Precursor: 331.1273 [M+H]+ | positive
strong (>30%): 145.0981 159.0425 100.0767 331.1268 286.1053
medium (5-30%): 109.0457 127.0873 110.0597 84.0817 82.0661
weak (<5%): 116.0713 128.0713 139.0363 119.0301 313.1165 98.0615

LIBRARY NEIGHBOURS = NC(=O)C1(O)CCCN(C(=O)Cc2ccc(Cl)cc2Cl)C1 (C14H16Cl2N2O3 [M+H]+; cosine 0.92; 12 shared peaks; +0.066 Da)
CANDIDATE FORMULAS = C17H21ClF2O2 (+0.6 ppm), C10H23N2O8P (+2.5 ppm), C15H17F3N2O3 (+2.7 ppm), C21H18N2S (+2.9 ppm), C11H24FN2O4PS (+6.6 ppm); 66 CHNOPSFCl formulas within 10 ppm
FORMULA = C15H17F3N2O3
FRAGMENTS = 159.0425 C8H6F3+, 145.0981 C6H13N2O2+, 100.0767 C5H10NO+
GROUPS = amide, alcohol, benzene ring, piperidine, trifluoromethyl
SMILES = NC(=O)C1(O)CCCN(C(=O)Cc2ccc(C(F)(F)F)cc2)C1
INSTRUMENT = Bruker timsTOF Pro 2
COLLISION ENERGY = 20/40/60 eV combined
CCS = 172.0
